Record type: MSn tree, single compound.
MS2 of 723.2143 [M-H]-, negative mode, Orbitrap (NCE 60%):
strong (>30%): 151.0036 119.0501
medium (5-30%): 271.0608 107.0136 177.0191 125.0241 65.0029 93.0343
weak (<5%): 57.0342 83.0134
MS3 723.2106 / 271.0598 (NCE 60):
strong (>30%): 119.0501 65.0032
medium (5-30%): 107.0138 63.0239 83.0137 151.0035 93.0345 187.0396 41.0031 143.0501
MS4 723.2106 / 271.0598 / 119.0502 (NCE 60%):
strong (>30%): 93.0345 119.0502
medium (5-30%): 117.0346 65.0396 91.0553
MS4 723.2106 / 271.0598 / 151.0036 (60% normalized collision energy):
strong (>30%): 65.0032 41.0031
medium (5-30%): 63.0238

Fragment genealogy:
C33H39O18-, minus C18H28O13 gives C15H11O5-, minus C7H4O4 gives C8H7O-
C33H39O18-, minus C18H28O13 gives C15H11O5-, minus C8H8O gives C7H3O4-
1. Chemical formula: C33H40O18
2. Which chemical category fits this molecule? Flavonoid glycosides
3. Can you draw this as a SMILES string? CC1OC(OC2C(Oc3cc(O)c4c(c3)OC(c3ccc(O)cc3)CC4=O)OC(COC(=O)CC(C)(O)CC(=O)O)C(O)C2O)C(O)C(O)C1O
4. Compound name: Melitidin
5. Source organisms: Citrus reticulata, Citrus deliciosa
